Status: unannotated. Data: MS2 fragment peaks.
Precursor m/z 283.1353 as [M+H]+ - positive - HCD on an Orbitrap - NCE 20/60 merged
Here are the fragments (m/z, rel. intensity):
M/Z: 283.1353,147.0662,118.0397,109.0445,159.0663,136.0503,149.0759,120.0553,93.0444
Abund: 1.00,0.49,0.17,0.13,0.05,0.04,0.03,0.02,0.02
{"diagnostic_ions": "109.0445 = fluorobenzyl", "formula": "C16H15FN4", "smiles": "Fc1ccccc1C1CCN(c2ncnc3[nH]ccc23)C1"}
